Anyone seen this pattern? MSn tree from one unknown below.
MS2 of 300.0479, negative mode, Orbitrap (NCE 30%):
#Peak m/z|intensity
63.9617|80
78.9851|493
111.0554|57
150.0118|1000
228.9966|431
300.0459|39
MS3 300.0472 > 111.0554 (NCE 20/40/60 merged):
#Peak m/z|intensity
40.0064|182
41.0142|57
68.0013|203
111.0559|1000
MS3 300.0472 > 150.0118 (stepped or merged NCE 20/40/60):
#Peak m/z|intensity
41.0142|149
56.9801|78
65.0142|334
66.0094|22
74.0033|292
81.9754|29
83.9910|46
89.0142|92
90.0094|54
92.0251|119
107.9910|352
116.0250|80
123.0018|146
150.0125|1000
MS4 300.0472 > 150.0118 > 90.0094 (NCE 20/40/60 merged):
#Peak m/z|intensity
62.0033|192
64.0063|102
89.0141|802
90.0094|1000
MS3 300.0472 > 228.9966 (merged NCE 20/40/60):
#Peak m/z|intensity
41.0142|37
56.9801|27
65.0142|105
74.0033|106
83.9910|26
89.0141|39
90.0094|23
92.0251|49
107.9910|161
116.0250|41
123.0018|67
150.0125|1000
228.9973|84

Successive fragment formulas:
C11H14N3O3S2- -(C6H7NO2S2)-> C5H7N2O-
Selected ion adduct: [M-H]-. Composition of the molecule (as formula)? C11H15N3O3S2. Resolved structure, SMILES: Cc1sc(-c2nnc(C(C)C)o2)cc1NS(C)(=O)=O. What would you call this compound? N-{2-METHYL-5-[5-(PROPAN-2-YL)-1,3,4-OXADIAZOL-2-YL]THIOPHEN-3-YL}METHANESULFONAMIDE.
